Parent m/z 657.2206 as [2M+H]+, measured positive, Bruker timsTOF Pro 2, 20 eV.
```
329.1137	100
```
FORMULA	C17H16N2O5
FRAGMENTS	329.1137 C17H17N2O5+
